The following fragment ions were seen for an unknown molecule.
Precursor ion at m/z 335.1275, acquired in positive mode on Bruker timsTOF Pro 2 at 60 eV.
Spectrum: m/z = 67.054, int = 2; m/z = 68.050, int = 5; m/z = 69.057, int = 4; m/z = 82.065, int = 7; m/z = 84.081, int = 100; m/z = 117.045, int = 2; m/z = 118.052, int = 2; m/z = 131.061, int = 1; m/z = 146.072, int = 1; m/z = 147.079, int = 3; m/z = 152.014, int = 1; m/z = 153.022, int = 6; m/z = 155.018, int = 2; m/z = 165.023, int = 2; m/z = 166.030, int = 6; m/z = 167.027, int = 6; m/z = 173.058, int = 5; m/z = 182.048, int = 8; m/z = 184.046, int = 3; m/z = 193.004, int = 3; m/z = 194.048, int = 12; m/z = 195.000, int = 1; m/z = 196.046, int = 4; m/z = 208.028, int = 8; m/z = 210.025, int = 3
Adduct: [M+H]+
Neutral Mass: 334.1197
Precursor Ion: C16H20ClN4O2+
Fragments: 208.028 C9H7ClN3O+; 194.048 C9H9ClN3+; 182.048 C8H9ClN3+; 153.022 C7H6ClN2+; 84.081 C5H10N+; 82.065 C5H8N+; 69.057 C4H7N+; 68.050 C4H6N+
Formula: C16H19ClN4O2
Rdbe: 9
Groups: amide, benzene ring, pyrrolidine, imidazole, aryl chloride
Smiles: CC(=O)N1CCC(C)(C(=O)Nc2nc3cccc(Cl)c3n2C)C1
